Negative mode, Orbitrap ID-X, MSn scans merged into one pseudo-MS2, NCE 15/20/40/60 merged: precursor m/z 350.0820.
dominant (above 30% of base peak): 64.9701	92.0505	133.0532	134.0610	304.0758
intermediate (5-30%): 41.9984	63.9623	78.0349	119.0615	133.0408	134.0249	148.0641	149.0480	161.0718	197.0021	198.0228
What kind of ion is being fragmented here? [M+HCOO]-
Formulas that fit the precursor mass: C14H15N3O3S (+1.3 ppm), C11H19ClF3NOS (+3.3 ppm), C19H12FNO2 (-4.6 ppm); 30 CHNOPSFCl formulas within 5 ppm
Predicted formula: C14H15N3O3S
What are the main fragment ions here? 304.0758 C14H14N3O3S-; 198.0228 C8H8NO3S-; 197.0021 C7H5N2O3S-; 134.0610 C8H8NO-; 133.0532 C8H7NO-; 92.0505 C6H6N-; 64.9701 HO2S-; 63.9623 O2S-
Fingerprint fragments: 41.9984 = cyanate
How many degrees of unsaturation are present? 9
Which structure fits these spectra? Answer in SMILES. CC(=O)Nc1ccc(S(=O)(=O)NCc2cccnc2)cc1
Name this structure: N-(4-{[(3-pyridinylmethyl)amino]sulfonyl}phenyl)acetamide
